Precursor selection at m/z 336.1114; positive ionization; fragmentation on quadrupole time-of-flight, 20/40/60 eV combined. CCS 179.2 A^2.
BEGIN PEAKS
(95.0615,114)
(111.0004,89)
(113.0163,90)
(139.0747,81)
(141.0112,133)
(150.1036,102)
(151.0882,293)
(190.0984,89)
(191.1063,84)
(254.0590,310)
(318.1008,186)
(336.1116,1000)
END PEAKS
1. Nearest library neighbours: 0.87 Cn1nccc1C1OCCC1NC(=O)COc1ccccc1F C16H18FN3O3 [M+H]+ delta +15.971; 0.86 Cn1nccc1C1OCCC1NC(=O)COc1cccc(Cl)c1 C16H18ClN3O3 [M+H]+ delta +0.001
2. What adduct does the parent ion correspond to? [M+H]+
3. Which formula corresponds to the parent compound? C16H18ClN3O3
4. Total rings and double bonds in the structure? 9
5. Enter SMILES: Cn1nccc1C1OCCC1NC(=O)COc1ccccc1Cl
